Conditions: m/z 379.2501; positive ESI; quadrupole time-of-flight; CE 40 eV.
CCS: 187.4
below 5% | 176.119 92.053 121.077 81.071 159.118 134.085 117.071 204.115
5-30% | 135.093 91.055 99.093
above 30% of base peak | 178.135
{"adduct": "[M+H]+", "neutral_mass": "378.2420", "formula": "C23H30N4O", "diagnostic_ions": "91.055 = benzyl/tropylium", "rdbe": "11", "smiles": "O=C(NC(c1ccccc1)C1CCCC1)N1CCN(Cc2ccccn2)CC1"}
